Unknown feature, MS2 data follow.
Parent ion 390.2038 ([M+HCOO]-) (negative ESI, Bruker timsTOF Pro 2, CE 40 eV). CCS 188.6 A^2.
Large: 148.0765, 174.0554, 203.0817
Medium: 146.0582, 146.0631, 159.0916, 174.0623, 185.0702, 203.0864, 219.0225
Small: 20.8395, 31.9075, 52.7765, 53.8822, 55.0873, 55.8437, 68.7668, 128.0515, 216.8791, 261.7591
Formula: C19H27N3O3
Smiles: CNC(=O)c1cccc(CCNC(=O)N2CCC(C3CCOC3)C2)c1
